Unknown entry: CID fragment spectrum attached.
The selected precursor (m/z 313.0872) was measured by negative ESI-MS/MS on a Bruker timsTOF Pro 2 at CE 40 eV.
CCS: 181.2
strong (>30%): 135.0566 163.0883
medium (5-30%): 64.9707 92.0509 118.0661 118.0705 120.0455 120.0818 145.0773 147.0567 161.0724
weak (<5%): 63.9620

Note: [M-H]- assumed; M = 313.0872 + 1.0073 = 314.0945 Da.
formula_candidates=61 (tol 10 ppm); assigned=C13H18N2O5S; error=+2.7 ppm; rdbe=6
Working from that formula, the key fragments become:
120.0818 C8H10N-, loss of C5H7NO5S
120.0455 C7H6NO-, loss of C6H11NO4S
118.0661 C8H8N-, loss of C5H9NO5S
92.0509 C6H6N-, loss of C7H11NO5S
64.9707 HO2S-, loss of C13H16N2O3
63.9620 O2S-, loss of C13H17N2O3
Rough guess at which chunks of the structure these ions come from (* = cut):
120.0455 *NC(=O)c1ccc(*)cc1
Match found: C13H18N2O5S / CCNS(=O)(=O)c1ccc(C(=O)NCCC(=O)OC)cc1
